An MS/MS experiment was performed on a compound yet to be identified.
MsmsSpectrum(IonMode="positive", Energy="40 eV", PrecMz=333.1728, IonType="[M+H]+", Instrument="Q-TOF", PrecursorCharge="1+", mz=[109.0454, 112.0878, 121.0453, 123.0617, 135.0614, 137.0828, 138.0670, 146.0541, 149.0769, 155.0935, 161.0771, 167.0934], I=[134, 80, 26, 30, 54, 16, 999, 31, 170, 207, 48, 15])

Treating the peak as [M+H]+ leaves a neutral of 333.1728 - 1.0073 = 332.1655 Da.
40 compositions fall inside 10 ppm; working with C17H21FN4O2 (+2.0 ppm; RDBE 9).
Product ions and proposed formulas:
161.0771 C11H10F+, loss of C6H12N4O2
149.0769 C10H10F+, loss of C7H12N4O2
146.0541 C10H7F+, loss of C7H15N4O2
135.0614 C9H8F+, loss of C8H14N4O2
112.0878 C5H10N3+, loss of C12H12FNO2
109.0454 C7H6F+, loss of C10H16N4O2; fluorobenzyl
Structural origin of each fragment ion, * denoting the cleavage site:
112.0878 *c1c(C)nn(C)c1N
These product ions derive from Cc1nn(C)c(N)c1C(=O)NC1(c2cccc(F)c2)CCOCC1, molecular formula C17H21FN4O2.
